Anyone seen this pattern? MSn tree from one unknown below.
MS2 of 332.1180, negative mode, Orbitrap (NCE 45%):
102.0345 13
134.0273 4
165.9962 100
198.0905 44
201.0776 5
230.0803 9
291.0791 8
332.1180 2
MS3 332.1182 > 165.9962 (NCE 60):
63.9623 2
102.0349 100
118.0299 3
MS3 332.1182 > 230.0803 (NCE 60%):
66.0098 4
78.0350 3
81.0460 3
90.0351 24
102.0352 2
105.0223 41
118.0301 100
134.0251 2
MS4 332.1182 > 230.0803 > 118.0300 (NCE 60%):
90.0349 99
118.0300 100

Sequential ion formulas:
C15H18N5O2S- -(C8H14N4)-> C7H4NO2S-
Precursor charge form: [M-H]-. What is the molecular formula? C15H19N5O2S. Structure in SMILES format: C=CCNc1n[nH]c(-c2cccc(S(=O)(=O)N3CCCC3)c2)n1.
